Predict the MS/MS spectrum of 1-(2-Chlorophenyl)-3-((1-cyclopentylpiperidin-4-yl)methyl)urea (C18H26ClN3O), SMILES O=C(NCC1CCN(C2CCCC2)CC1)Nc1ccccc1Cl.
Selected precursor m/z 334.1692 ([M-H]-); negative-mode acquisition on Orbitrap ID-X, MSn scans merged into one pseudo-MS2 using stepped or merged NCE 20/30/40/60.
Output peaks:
abundant [above 30% of base peak]: 90.0345 [C6H4N-] / 126.0109
low abundance [below 5%]: 50.0033 [C3N-] / 334.1665
